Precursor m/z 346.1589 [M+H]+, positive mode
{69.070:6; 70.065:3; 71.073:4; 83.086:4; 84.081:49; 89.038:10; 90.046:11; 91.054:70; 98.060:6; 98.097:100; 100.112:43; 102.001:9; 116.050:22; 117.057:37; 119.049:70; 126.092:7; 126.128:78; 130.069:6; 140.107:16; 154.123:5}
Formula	C18H23N3O2S
Fragments	126.128 C8H16N+, 98.097 C6H12N+, 91.054 C7H7+
Smiles	Cc1ccccc1-c1nnc(SC(C)C(=O)N2CCC(C)CC2)o1
Instrument	Bruker timsTOF Pro 2
Collision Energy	60 eV
Ccs	187.1
